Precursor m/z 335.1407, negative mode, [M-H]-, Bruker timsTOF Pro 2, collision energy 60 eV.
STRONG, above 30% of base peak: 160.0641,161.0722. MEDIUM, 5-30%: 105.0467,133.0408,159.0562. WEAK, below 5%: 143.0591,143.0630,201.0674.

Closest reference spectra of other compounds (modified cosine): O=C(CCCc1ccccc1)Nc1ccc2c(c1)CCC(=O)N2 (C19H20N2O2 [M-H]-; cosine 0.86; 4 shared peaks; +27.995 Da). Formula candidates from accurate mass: C13H25F4O3P (+0.7 ppm), C20H20N2O3 (+1.7 ppm), C12H25ClN6OS (-5.7 ppm); 52 CHNOPSFCl formulas within 10 ppm. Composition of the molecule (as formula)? C20H20N2O3. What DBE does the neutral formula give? 12. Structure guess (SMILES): O=C(CC1OCCc2ccccc21)Nc1ccc2c(c1)CCC(=O)N2.
